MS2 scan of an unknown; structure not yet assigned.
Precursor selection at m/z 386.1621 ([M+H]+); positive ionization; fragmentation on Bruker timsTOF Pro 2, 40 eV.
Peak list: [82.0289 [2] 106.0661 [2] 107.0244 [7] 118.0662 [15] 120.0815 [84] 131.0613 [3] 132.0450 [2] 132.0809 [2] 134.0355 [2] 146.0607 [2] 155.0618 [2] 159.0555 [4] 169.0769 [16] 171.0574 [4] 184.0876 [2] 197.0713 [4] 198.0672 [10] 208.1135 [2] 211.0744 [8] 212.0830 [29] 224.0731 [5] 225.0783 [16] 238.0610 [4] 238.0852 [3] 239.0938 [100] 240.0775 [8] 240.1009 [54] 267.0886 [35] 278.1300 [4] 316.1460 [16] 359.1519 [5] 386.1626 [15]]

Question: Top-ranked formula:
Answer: C22H19N5O2
Question: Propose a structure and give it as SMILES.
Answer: Cc1noc2ncnc(Nc3ccc(CC(=O)N4CCc5ccccc54)cc3)c12
